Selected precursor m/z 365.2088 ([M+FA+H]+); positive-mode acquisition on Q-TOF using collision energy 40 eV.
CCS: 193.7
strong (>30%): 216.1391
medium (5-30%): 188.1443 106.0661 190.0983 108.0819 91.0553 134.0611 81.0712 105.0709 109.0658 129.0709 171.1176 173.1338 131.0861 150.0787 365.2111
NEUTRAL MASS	318.1943
CANDIDATE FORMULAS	C11H26N8OS (+3.2 ppm), C18H26F4 (-3.2 ppm), C18H26N2O3 (+5.3 ppm), C8H24F2N8O3 (+6.6 ppm), C12H27N6O2P (+8.6 ppm); 18 CHNOPSFCl formulas within 10 ppm
FORMULA	C18H26N2O3
FRAGMENTS	216.1391 C14H18NO+, 188.1443 C13H18N+, 134.0611 C8H8NO+, 108.0819 C7H10N+, 106.0661 C7H8N+, 105.0709 C8H9+, 91.0553 C7H7+, 81.0712 C6H9+
SMILES	N1(C(C(N)=O)c2ccccc2)CCCC(C(C)(C)C(=O)OC)C1
